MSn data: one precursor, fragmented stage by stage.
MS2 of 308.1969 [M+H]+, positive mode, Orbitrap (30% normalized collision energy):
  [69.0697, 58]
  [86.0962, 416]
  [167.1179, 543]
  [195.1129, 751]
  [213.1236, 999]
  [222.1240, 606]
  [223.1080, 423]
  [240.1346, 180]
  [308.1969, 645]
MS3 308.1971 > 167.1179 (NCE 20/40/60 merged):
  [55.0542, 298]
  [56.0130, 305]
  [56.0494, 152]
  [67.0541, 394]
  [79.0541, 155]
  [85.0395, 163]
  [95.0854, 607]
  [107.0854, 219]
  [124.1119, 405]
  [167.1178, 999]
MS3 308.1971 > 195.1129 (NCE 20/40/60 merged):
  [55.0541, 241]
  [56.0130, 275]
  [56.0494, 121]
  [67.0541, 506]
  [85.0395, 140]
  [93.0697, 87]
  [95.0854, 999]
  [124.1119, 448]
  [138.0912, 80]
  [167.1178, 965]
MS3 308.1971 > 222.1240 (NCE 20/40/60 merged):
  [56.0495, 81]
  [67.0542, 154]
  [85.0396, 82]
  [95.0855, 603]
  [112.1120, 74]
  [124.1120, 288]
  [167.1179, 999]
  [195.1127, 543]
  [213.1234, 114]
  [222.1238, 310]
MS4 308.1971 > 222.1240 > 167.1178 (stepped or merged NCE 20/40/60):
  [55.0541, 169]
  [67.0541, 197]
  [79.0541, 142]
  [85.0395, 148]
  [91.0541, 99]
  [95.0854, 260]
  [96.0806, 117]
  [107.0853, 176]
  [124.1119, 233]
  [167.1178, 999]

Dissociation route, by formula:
C16H26N3O3+ -(C7H11NO2)-> C9H15N2O+
C16H26N3O3+ -(C6H11NO)-> C10H15N2O2+
C16H26N3O3+ -(C5H10O)-> C11H16N3O2+ -(C2HNO)-> C9H15N2O+
Elemental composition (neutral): C16H25N3O3
What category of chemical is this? Organic acids and derivatives > Carboxylic acids and derivatives > Amino acids, peptides, and analogues
Structure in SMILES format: CC1CCCCC12NC(=O)N(CC(=O)NC1CCCC1)C2=O
